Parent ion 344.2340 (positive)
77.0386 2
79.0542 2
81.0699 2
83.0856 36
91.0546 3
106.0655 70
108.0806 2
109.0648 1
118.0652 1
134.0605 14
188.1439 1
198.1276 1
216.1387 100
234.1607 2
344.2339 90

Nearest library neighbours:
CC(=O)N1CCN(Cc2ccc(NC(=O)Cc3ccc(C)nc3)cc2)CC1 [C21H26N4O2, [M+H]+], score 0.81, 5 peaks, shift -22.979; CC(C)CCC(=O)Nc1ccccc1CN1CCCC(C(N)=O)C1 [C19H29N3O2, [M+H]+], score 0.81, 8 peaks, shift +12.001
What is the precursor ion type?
[M+H]+
What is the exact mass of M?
343.2260
What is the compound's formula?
C20H29N3O2
Proposed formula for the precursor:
C20H30N3O2+
Key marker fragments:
91.0546 = benzyl/tropylium
Structure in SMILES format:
CC(=O)N1CCN(Cc2ccccc2NC(=O)C2CCCCC2)CC1
Any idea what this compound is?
N-{2-[(4-acetylpiperazin-1-yl)methyl]phenyl}cyclohexanecarboxamide
Instrument:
Bruker timsTOF Pro 2
Energy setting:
20/40/60 eV combined
Collision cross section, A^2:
188.5
